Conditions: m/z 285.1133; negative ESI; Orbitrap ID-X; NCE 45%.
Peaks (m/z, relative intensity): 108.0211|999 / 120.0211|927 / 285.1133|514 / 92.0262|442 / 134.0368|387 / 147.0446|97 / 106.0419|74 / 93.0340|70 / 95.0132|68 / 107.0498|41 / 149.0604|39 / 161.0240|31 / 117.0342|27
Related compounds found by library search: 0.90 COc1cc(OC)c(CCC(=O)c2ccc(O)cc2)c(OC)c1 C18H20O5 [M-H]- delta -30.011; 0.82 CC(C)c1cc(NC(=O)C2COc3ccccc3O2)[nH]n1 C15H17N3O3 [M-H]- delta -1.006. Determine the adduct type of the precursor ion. [M-H]-. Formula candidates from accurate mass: C17H18O4 (+0.2 ppm), C9H20ClFN4O3 (-0.8 ppm), C9H22N2O6S (+2.5 ppm), C10H24ClN2O3P (-2.6 ppm), C18H19FS (+5.0 ppm); 18 CHNOPSFCl formulas within 5 ppm. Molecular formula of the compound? C17H18O4. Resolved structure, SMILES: COc1cccc(OC)c1CCC(=O)c1ccc(O)cc1. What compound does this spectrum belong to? Cochinchinenin A.
